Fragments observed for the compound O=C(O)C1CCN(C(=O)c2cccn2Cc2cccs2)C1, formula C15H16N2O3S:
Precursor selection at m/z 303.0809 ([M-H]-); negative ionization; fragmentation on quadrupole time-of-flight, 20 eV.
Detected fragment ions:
0-5%: 163.0872 [C9H11N2O-] | 5-30%: 162.0382 [C9H8NS-]; 205.0437 [C10H9N2OS-] | 30-100%: 166.0694; 259.0908 [C14H15N2OS-]; 303.0806 [C15H15N2O3S-]
CCS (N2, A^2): 179.4
